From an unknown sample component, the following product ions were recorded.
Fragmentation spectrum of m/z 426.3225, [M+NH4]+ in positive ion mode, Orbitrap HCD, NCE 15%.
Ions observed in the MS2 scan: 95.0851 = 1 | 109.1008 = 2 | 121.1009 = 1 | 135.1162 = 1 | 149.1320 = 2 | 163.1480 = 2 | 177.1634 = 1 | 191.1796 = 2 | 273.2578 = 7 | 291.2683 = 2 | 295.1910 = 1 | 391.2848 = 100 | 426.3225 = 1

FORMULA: C24H40O5
GROUPS: carboxylic acid, ester, alcohol
SMILES: C1CC2(C)C(CCC(C)CCOC(=O)CCC(=O)O)C(=C)CCC2C(C)(C)C1O
